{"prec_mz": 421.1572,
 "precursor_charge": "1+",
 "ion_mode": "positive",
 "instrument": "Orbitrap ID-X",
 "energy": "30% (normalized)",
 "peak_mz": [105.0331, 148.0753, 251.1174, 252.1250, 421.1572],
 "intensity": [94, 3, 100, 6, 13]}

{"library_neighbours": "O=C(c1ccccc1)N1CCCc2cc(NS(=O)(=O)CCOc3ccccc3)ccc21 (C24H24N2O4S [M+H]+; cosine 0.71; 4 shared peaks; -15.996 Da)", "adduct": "[M+H]+", "neutral_mass": "420.1508", "formula": "C24H24N2O3S", "fragments": "252.1250 C16H16N2O+; 251.1174 C16H15N2O+; 105.0331 C7H5O+", "smiles": "Cc1ccc(C)c(S(=O)(=O)Nc2ccc3c(c2)CCCN3C(=O)c2ccccc2)c1"}
